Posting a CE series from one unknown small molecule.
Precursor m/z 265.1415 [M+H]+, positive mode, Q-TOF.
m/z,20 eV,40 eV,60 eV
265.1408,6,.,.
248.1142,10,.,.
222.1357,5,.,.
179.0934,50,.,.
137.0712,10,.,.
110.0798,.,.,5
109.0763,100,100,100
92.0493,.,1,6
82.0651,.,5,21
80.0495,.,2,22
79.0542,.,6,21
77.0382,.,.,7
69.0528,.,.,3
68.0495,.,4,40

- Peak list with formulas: 179.0934 C8H11N4O+, 109.0763 C6H9N2+, 80.0495 C5H6N+
- MolecularFormula: C11H16N6O2
- Which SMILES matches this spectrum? Cc1cc(C)n(Cc2nc(C(C)NC(N)=O)no2)n1
- Proper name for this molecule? (1-{5-[(3,5-dimethyl-1H-pyrazol-1-yl)methyl]-1,2,4-oxadiazol-3-yl}ethyl)urea
